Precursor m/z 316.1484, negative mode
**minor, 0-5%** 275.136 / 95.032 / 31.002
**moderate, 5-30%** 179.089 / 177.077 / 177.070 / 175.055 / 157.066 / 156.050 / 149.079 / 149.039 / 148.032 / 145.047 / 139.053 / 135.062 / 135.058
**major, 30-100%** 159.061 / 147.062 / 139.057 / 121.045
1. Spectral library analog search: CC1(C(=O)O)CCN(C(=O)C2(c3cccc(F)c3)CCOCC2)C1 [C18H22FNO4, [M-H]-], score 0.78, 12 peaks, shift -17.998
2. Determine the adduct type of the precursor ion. [M-H]-
3. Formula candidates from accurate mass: C12H26F2NO4P (-3.4 ppm), C14H24FN3O2S (-5.2 ppm), C17H20FN3O2 (+5.4 ppm), C13H23N3O6 (-9.5 ppm); 31 CHNOPSFCl formulas within 10 ppm
4. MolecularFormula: C17H20FN3O2
5. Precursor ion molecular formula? C17H19FN3O2-
6. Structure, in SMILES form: Fc1cccc(C2(C(=O)Nc3cnn(CC)c3)CCOCC2)c1
7. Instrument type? Bruker timsTOF Pro 2
8. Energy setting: 60 eV
9. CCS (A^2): 188.2
